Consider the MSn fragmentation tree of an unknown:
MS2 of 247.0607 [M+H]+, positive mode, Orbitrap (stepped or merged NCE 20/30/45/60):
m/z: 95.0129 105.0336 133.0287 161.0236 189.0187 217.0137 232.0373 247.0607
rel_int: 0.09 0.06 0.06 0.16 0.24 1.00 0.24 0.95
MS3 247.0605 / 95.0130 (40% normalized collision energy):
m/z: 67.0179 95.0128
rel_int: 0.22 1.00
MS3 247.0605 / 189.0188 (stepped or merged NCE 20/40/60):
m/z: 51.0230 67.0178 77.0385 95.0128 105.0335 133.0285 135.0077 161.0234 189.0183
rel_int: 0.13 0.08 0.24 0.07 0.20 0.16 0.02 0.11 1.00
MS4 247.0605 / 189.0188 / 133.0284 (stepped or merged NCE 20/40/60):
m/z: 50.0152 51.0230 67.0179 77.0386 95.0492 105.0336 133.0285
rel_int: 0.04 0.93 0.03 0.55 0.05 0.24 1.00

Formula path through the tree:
C13H11O5+, minus C3H6O gives C10H5O4+, minus C2O2 gives C8H5O2+
Formula: C13H10O5
Smiles: COc1c2ccoc2c(OC)c2oc(=O)ccc12
Name: Isopimpinellin
